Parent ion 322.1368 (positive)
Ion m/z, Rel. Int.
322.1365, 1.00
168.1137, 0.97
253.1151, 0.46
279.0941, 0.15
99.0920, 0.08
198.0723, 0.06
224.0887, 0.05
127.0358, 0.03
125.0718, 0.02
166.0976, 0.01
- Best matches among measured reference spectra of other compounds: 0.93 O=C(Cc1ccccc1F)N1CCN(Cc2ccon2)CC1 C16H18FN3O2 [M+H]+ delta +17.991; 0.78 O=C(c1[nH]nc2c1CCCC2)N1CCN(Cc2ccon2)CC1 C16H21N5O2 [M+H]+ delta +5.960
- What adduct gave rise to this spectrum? [M+H]+
- Assigned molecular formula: C16H17F2N3O2
- Please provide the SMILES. O=C(Cc1cccc(F)c1F)N1CCN(Cc2ccon2)CC1
- Molecule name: 2-(2,3-difluorophenyl)-1-{4-[(1,2-oxazol-3-yl)methyl]piperazin-1-yl}ethan-1-one
- Which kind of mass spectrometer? Bruker timsTOF Pro 2
- Collision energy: 20 eV
- CCS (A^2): 173.2
